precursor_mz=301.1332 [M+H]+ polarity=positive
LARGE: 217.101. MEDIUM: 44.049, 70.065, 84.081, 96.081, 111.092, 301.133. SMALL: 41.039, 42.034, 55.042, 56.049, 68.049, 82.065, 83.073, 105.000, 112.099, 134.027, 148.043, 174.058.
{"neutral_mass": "300.1256", "candidate_formulas": "C12H17F5N2O (-0.6 ppm), C12H20N4O3S (+1.0 ppm), C9H21FN4O4S (-2.8 ppm), C10H22FN2O5P (+3.0 ppm); 19 CHNOPSFCl formulas within 5 ppm", "formula": "C12H20N4O3S", "precursor_ion": "C12H21N4O3S+", "fragments": "217.101 C9H17N2O2S+, 111.092 C6H11N2+, 96.081 C6H10N+, 84.081 C5H10N+, 82.065 C5H8N+, 70.065 C4H8N+, 44.049 C2H6N+", "groups": "tertiary amine; sulfonamide; piperidine", "smiles": "Cc1nnc(CN2CCCC(NS(=O)(=O)C3CC3)C2)o1", "instrument": "Orbitrap ID-X, MSn scans merged into one pseudo-MS2", "collision_energy": "merged NCE 20/30/40/60"}
